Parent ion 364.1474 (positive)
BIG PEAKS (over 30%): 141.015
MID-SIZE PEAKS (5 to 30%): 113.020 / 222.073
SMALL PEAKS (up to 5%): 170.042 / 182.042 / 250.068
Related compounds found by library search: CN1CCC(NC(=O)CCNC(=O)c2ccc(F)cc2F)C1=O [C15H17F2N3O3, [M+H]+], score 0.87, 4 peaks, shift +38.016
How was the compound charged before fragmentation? [M+H]+
What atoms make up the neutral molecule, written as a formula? C18H19F2N3O3
Can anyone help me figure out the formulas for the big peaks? 222.073 C12H10F2NO+; 141.015 C7H3F2O+; 113.020 C6H3F2+
What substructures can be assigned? amide; methoxy; benzene ring; piperidine; aryl fluoride
Compound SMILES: COC1(c2nc(C3CC3)no2)CCN(C(=O)c2cc(F)cc(F)c2)CC1
Which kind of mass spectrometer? Bruker timsTOF Pro 2
CE: 40 eV
Collision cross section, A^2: 189.2
